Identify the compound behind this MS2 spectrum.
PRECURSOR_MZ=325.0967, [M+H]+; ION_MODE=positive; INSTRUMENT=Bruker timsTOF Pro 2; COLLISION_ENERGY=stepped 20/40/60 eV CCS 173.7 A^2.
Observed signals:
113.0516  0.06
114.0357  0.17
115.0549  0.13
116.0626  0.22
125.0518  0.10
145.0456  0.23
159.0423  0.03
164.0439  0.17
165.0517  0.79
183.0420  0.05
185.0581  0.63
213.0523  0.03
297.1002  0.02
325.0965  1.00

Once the [M+H]+ adduct is accounted for, M = 325.0967 - 1.0073 = 324.0894 Da.
Candidate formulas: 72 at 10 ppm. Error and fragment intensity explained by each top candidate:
C11H10F2N8O2 -0.2 ppm, 100%
C13H13F5N2O2 -0.9 ppm, 100%
C16H12F4N2O +2.6 ppm, 100%
C14H9FN8O +3.4 ppm, 100%
C8H11F3N8O3 -3.7 ppm, 100%
Coverage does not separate C16H12F4N2O from C11H10F2N8O2; the formula is C16H12F4N2O (+2.6 ppm, RDBE 10).
Breaking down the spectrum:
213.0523 C11H8F3O+, loss of C5H5FN2
183.0420 C10H6F3+, loss of C6H7FN2O
116.0626 C9H8+, loss of C7H5F4N2O
Substructures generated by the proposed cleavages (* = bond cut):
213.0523 *C(=O)C1(c2ccc(C(F)(F)F)cc2)CC1
183.0420 *C1(c2ccc(C(F)(F)F)cc2)CC1
116.0626 *c1ccc(C2(*)CC2)cc1
Our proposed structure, c1cc(C(F)(F)F)ccc1C1(C(=O)Nc2ccncc2F)CC1, matches the formula C16H12F4N2O.
